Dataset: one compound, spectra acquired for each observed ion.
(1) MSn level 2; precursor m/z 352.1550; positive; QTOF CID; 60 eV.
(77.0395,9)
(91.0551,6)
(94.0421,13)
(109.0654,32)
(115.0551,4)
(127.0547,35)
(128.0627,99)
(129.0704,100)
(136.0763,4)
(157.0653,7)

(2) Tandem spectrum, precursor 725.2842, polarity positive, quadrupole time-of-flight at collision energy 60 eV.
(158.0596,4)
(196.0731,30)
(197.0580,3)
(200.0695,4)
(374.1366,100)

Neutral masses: 351.1477 from 352.1550 as [M+H]+, 351.1475 from 725.2842 as [2M+Na]+.
From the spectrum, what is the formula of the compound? C21H21NO4. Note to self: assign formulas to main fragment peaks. from the [M+H]+ precursor, 129.0704 C10H9+, 128.0627 C10H8+, 127.0547 C10H7+, 109.0654 C7H9O+, 94.0421 C6H6O+. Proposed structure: COc1cccc(C(CC(=O)O)NC(=O)C2C3Cc4ccccc4C32)c1.
